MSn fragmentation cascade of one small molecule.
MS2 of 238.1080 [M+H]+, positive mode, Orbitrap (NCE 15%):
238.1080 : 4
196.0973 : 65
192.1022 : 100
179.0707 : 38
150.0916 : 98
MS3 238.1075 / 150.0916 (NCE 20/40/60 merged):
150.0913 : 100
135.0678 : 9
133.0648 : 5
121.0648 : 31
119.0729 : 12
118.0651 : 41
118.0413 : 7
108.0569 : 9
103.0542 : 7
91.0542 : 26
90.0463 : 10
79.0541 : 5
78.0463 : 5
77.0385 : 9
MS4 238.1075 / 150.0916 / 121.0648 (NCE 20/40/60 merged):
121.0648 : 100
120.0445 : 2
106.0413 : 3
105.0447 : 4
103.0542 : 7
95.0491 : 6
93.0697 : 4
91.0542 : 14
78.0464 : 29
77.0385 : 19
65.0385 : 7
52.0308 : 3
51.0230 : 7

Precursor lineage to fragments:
C12H16NO4+, minus C3H4O3 gives C9H12NO+, minus CH3N gives C8H9O+
Question: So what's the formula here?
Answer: C12H15NO4
Question: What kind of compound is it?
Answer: Carboxylic acids and derivatives / Amino acids, peptides, and analogues
Question: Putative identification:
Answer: 2-acetamido-3-(4-methoxyphenyl)propanoic Acid
Question: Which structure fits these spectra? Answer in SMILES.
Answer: COc1ccc(CC(NC(C)=O)C(=O)O)cc1
